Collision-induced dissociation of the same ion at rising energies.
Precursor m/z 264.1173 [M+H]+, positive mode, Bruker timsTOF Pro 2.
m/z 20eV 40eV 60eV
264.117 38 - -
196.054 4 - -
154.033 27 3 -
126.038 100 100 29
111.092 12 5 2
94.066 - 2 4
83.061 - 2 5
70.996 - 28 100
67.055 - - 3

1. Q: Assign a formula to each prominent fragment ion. 126.038 C6H8NS+, 111.092 C6H11N2+
2. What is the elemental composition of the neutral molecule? C13H17N3OS
3. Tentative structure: CCc1nc(Cc2nc(C3CCCC3)no2)cs1
